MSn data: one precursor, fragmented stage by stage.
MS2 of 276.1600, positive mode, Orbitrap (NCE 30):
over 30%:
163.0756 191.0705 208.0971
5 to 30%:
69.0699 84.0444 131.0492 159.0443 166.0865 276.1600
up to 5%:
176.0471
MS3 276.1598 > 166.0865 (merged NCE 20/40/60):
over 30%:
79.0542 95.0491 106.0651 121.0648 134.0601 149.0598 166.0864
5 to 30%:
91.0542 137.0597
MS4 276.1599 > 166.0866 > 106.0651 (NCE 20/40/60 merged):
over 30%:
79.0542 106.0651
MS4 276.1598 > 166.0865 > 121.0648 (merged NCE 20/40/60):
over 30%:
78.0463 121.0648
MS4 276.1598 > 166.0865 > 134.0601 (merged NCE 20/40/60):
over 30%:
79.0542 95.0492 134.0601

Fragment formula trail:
C16H22NO3+ -(C7H10O)-> C9H12NO2+ -(C2H4O2)-> C7H8N+
C16H22NO3+ -(C7H10O)-> C9H12NO2+ -(CH3NO)-> C8H9O+
C16H22NO3+ -(C7H10O)-> C9H12NO2+ -(CH4O)-> C8H8NO+
By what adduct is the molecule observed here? [M+H]+
Anyone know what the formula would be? C16H21NO3
Based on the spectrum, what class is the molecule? Phenylpyrrolidines
Putative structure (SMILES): COc1ccc(C2CNC(=O)C2)cc1OC1CCCC1
What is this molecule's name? Rolipram
